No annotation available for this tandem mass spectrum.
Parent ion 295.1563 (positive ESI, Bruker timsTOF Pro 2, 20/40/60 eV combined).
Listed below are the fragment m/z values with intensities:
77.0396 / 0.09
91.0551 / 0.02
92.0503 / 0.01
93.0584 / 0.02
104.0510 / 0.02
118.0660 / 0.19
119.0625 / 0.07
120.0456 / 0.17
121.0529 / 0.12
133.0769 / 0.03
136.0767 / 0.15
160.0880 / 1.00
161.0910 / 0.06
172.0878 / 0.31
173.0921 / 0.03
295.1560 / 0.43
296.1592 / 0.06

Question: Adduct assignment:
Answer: [M+H]+
Question: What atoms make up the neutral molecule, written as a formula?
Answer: C17H18N4O
Question: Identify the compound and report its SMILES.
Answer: COc1ccccc1NCc1nnc(-c2ccccc2)n1C
